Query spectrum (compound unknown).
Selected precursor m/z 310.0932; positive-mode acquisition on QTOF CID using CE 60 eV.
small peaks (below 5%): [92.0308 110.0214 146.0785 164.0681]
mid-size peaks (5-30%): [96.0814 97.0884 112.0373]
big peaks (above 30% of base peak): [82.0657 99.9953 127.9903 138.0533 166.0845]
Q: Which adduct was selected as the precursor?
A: [M+H]+
Q: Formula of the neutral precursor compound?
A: C12H15ClF3N3O
Q: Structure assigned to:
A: 4-chloro-N-[1-methyl-6-(trifluoromethyl)piperidin-3-yl]-1H-pyrrole-2-carboxamide
Q: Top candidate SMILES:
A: CN1CC(NC(=O)c2cc(Cl)c[nH]2)CCC1C(F)(F)F
